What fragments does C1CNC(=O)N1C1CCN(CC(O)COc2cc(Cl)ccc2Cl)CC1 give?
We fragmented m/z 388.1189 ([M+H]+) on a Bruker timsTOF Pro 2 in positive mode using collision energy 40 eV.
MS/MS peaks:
Intense, over 30%: 302.071 / 98.097 | Moderate, 5 to 30%: 388.120 / 125.071 / 153.104 / 127.100 / 122.096 / 97.088 / 140.109 / 248.023 / 141.114 | Faint, up to 5%: 84.081 / 302.104 / 139.086 / 99.055 / 210.163 / 126.092
CCS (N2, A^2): 271.9
